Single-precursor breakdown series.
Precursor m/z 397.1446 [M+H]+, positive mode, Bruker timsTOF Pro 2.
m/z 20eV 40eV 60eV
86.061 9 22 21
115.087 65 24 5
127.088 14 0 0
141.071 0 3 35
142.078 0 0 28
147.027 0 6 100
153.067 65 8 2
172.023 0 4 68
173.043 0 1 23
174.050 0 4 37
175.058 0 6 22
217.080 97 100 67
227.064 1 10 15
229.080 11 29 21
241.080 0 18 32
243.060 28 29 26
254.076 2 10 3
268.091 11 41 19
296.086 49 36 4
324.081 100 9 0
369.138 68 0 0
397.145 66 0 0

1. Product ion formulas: 243.060 C13H11N2OS+, 227.064 C13H11N2S+, 217.080 C12H13N2S+, 172.023 C10H6NS+, 86.061 C4H8NO+
2. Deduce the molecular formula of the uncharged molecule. C19H20N6O2S
3. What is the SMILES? CN(C)C(=O)Cn1cc(C(=O)Nc2nc(-c3ccc4c(c3)CCC4)cs2)nn1
